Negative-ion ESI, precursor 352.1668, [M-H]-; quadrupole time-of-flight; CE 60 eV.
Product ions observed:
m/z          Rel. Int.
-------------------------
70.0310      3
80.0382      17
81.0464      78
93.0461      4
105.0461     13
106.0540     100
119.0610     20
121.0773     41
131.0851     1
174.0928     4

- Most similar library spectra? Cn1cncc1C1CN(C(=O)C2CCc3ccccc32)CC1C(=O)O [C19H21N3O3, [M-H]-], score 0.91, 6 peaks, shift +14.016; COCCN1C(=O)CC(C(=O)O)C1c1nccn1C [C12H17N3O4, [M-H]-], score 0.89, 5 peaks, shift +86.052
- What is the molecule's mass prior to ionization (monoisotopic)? 353.1739
- Molecular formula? C20H23N3O3
- Name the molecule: (3RS,4RS)-4-(1-methyl-1H-imidazol-5-yl)-1-[(1s,3s)-3-phenylcyclobutanecarbonyl]pyrrolidine-3-carboxylic acid
- SMILES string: Cn1cncc1C1CN(C(=O)C2CC(c3ccccc3)C2)CC1C(=O)O
